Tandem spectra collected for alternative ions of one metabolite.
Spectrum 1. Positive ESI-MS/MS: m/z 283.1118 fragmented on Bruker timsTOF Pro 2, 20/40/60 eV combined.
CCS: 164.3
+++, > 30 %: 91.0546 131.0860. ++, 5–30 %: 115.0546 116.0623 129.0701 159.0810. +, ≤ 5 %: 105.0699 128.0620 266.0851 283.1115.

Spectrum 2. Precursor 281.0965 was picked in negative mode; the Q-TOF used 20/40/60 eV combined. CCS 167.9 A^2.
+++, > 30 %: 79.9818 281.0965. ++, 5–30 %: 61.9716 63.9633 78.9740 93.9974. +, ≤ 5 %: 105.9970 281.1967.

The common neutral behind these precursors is 282.1045 from 283.1118 as [M+H]+, 282.1038 from 281.0965 as [M-H]-.
Top-ranked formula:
C13H18N2O3S
Major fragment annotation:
from the [M-H]- precursor, 93.9974 CH4NO2S-, 79.9818 H2NO2S-, 78.9740 HNO2S-, 63.9633 O2S-, 61.9716 NOS-
Inferred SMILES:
Cc1cccc(C2(C(=O)NCCS(N)(=O)=O)CC2)c1
